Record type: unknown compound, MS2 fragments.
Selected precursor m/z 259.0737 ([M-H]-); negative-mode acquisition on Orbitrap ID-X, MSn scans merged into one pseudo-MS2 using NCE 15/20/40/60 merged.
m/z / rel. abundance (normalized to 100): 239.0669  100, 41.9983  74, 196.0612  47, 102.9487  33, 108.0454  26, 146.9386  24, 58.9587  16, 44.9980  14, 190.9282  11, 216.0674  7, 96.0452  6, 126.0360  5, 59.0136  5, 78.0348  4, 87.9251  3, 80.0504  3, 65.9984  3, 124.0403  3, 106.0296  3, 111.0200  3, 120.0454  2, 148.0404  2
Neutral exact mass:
260.0808
Formula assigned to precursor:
C10H12FN2O5-
Assign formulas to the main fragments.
239.0669 C10H11N2O5-; 216.0674 C9H11FNO4-; 196.0612 C9H10NO4-; 59.0136 C2H3O2-; 41.9983 CNO-
m/z 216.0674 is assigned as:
C9H11FNO4-
What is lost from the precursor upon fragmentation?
FH (hydrogen fluoride) to 239.0669
Diagnostic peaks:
41.9983 = cyanate
What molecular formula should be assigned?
C10H13FN2O5
Unsaturation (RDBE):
5
Class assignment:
Pyrimidine 2-deoxyribonucleosides
List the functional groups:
alcohol; pyrimidine
Annotation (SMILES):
CC1(F)C(O)C(CO)OC1n1ccc(=O)[nH]c1=O
